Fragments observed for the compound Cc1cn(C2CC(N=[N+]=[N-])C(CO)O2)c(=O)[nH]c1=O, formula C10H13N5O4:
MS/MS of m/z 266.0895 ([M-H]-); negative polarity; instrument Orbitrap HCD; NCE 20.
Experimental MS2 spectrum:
41.998:100 (CNO-)
125.035:6 (C5H5N2O2-)
150.055:3
180.066:2 (C9H10NO3-)
193.061:9 (C9H9N2O3-)
223.072:72 (C10H11N2O4-)
266.089:8 (C10H12N5O4-)
